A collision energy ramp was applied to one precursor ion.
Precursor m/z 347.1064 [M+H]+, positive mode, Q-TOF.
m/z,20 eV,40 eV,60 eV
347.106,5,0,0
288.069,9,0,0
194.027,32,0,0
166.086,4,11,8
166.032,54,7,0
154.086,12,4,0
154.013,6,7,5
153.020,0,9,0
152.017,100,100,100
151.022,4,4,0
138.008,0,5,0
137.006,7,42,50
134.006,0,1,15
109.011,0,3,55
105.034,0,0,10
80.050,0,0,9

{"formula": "C17H18N2O4S", "smiles": "COc1cc(NC(=O)c2ccccc2SCC(N)=O)cc(OC)c1"}
